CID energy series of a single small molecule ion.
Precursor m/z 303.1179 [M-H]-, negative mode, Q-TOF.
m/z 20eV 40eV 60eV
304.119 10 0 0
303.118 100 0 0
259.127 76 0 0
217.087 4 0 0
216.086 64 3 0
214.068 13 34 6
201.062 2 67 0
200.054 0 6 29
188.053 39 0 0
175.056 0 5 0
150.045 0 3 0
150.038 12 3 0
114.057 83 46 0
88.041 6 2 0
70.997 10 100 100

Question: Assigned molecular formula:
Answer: C16H20N2O2S
Question: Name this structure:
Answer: 2-[methyl({1-[4-methyl-2-(4-methylphenyl)-1,3-thiazol-5-yl]ethyl})amino]acetic acid
Question: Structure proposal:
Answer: Cc1ccc(-c2nc(C)c(C(C)N(C)CC(=O)O)s2)cc1
